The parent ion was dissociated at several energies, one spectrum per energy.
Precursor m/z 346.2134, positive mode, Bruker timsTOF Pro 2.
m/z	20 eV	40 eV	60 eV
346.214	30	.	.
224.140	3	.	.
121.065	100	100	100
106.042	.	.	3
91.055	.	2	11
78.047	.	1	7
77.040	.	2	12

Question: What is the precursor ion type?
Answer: [M+H]+
Question: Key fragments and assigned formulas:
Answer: 121.065 C8H9O+, 91.055 C7H7+, 77.040 C6H5+
Question: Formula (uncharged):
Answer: C19H27N3O3
Question: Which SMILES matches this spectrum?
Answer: COc1ccc(COCC(O)CN2CCC(c3cn[nH]c3)CC2)cc1
